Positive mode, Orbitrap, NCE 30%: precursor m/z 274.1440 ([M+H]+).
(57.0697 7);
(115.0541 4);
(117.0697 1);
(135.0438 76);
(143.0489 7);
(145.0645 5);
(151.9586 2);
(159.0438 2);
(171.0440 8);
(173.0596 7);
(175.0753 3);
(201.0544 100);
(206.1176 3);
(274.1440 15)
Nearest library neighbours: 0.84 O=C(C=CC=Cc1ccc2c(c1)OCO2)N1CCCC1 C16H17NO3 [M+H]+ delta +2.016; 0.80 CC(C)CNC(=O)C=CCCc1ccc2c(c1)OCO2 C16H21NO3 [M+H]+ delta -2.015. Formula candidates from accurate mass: C8H21ClFN5O2 (-0.2 ppm), C16H19NO3 (+0.8 ppm), C11H20ClN5O (+4.0 ppm); 9 CHNOPSFCl formulas within 5 ppm. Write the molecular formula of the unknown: C16H19NO3. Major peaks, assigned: 201.0544 C12H9O3+, 171.0440 C11H7O2+, 135.0438 C8H7O2+. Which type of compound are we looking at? Organoheterocyclic compounds > Benzodioxoles. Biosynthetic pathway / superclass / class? Shikimates and Phenylpropanoids / Phenylpropanoids (C6-C3). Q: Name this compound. Piperlonguminine. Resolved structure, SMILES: C(=CC=CC(=O)NCC(C)C)c1ccc2c(c1)OCO2. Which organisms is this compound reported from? Piper longum, Piper retrofractum, Zanthoxylum lemairei and others.
